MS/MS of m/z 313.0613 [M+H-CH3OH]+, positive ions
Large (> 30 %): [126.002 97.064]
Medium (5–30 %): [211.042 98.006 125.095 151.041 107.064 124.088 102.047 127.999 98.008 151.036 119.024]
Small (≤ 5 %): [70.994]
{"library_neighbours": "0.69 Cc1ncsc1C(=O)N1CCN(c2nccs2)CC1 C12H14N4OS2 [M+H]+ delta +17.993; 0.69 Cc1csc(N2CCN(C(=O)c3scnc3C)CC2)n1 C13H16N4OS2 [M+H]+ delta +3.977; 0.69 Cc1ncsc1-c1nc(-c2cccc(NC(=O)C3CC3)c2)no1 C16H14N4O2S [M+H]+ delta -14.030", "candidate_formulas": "C15H15F3N2O2S (-1.1 ppm), C13H23ClFO3PS (+7.1 ppm), C19H15F2O2P (+7.2 ppm), C15H10F2N6O2 (-9.0 ppm), C17H22Cl2OS (+9.9 ppm); 109 CHNOPSFCl formulas within 10 ppm", "formula": "C15H15F3N2O2S", "fragments": "126.002 C5H4NOS+, 98.006 C4H4NS+", "name": "N-{2-methoxy-1-[3-(trifluoromethyl)phenyl]ethyl}-4-methyl-1,3-thiazole-5-carboxamide", "smiles": "COCC(NC(=O)c1scnc1C)c1cccc(C(F)(F)F)c1", "instrument": "Bruker timsTOF Pro 2", "collision_energy": "40 eV", "ccs": "176.2"}
